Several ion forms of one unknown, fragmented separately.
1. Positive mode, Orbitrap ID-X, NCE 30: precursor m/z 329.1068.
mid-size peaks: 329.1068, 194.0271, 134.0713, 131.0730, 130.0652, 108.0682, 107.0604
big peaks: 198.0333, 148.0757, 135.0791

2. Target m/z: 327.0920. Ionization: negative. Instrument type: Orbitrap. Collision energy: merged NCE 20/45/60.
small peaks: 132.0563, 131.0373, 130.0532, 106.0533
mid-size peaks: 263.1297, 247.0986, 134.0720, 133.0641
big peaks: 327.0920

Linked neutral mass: 328.0995 from 329.1068 as [M+H]+; 328.0993 from 327.0920 as [M-H]-
1. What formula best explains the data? C16H16N4O2S
2. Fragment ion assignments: from the [M+H]+ precursor, 198.0333 C7H8N3O2S+; 194.0271 C9H8NO2S+; 135.0791 C7H9N3+; 134.0713 C7H8N3+; 130.0652 C9H8N+
3. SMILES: Cn1ccc2cccc(S(=O)(=O)Nc3cnc(C4CC4)nc3)c21
4. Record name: N-(2-cyclopropylpyrimidin-5-yl)-1-methyl-1H-indole-7-sulfonamide
